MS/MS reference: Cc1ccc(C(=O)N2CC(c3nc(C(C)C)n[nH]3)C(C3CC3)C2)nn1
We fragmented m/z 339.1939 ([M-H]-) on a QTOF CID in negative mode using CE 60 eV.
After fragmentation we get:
strong (>30%): 174.1041
medium (5-30%): 123.0799 158.0728 161.0967 176.1195 186.1076 188.1100 188.1196 190.1338
weak (<5%): 119.0516 171.0794 187.0989
Collision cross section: 198.8
